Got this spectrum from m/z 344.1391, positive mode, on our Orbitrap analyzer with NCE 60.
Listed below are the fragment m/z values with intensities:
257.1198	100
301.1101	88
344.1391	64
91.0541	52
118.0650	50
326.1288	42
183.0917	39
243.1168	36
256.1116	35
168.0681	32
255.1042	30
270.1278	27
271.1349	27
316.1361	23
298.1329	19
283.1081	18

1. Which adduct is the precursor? [M+H]+
2. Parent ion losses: H2O (water) to 326.1288, CH2O2 (formic acid (or H2O + CO)) to 298.1329
3. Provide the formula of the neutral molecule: C21H17N3O2
4. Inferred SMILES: Cc1ccc(-c2cc(C(=O)O)c3c(-c4ccc(C)cc4)[nH]nc3n2)cc1
